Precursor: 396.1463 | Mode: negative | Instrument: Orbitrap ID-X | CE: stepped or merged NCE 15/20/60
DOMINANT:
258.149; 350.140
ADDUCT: [M+HCOO]-
FORMULA: C14H21N7O2S
NEUTRAL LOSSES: CH2O2 (formic acid from the adduct) to 350.140
SMILES: Cn1c(-c2ccn[nH]2)nnc1N1CCC(N2CCCS2(=O)=O)CC1
